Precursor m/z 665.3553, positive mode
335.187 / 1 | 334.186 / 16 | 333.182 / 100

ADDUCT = [2M+H]+
NEUTRAL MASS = 332.1736
FORMULA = C18H24N2O4
FRAGMENTS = 333.182 C18H25N2O4+
INSTRUMENT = Bruker timsTOF Pro 2
COLLISION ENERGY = 20 eV
CCS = 250.6
